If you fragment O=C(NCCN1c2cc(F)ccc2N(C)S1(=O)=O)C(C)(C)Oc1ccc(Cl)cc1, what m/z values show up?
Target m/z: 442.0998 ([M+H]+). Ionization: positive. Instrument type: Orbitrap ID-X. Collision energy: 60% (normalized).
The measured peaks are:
165.0822 = 100 (C9H10FN2+), 164.0745 = 14, 151.0666 = 39 (C8H8FN2+), 150.0587 = 7, 145.0760 = 19 (C9H9N2+), 124.0556 = 8 (C7H7FN+), 112.0756 = 23 (C6H10NO+), 69.0334 = 43 (C4H5O+)
